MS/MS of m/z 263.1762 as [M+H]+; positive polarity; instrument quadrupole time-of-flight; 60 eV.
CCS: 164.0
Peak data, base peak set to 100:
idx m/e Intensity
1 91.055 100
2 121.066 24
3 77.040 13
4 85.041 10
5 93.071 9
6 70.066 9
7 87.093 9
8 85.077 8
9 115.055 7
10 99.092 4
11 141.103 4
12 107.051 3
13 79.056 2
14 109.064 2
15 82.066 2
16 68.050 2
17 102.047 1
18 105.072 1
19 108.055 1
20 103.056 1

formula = C15H22N2O2
smiles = CCC(Oc1cccc(C)c1)C(=O)N1CCC(N)C1
